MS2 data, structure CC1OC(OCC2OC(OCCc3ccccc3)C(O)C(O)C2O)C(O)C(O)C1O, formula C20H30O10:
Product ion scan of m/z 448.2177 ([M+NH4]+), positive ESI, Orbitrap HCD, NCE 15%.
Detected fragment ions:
71.0491 14 C4H7O+
85.0284 55 C4H5O2+
129.0547 100 C6H9O3+
145.0498 12 C6H9O4+
147.0654 72 C6H11O4+
164.0921 44
273.0975 21 C12H17O7+
309.1188 48 C12H21O9+
